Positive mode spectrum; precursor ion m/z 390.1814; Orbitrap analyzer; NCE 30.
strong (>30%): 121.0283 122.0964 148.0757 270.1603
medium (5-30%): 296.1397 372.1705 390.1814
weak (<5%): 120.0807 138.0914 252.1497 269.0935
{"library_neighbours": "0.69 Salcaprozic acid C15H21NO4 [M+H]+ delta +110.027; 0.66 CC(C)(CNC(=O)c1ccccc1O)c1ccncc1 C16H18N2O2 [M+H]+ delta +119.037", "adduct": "[M+H]+", "formula": "C23H23N3O3", "precursor_ion": "C23H24N3O3+", "groups": "amide, phenol, aniline nitrogen, benzene ring", "smiles": "O=C(Nc1cc(NC(=O)c2cccc(N(C)C)c2)ccc1C)c1ccc(O)cc1"}
